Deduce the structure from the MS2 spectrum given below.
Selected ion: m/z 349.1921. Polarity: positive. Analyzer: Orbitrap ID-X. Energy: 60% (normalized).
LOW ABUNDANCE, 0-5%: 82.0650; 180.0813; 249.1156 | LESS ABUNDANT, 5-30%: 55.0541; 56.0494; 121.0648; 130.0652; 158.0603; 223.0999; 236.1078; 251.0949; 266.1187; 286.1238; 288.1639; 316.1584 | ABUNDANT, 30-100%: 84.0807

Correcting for [M+H]+, the parent compound comes out at 349.1921 - 1.0073 = 348.1848 Da.
22 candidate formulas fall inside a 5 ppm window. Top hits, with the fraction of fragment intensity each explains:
C9H23F3N8O3 +0.9 ppm, 78%
C14H26ClFN6O +2.2 ppm, 72%
C13H26FN6O2P +2.7 ppm, 75%
C22H24N2O2 +3.0 ppm, 95%
C12H22F2N8O2 +4.2 ppm, 85%
The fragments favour C22H24N2O2 (+3.0 ppm; RDBE 12).
Peak-by-peak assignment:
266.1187 C17H16NO2+, loss of C5H9N
236.1078 C16H14NO+, loss of C6H11NO
223.0999 C15H13NO+, loss of C7H12NO
158.0603 C10H8NO+, loss of C12H17NO
130.0652 C9H8N+, loss of C13H17NO2
84.0807 C5H10N+, loss of C17H15NO2; tetrahydropyridinium (piperidine type)
56.0494 C3H6N+, loss of C19H19NO2
Bond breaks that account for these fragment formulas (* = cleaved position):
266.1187 *C(O)c1cc(-c2ccc(OC)cc2)nc2ccccc12
236.1078 *c1cc(-c2ccc(OC)cc2)nc2ccccc12
158.0603 *c1cc(C(*)O)c2ccccc2n1
130.0652 *c1cc(*)c2ccccc2n1
The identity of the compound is COc1ccc(-c2cc(C(O)C3CCCCN3)c3ccccc3n2)cc1, formula C22H24N2O2.
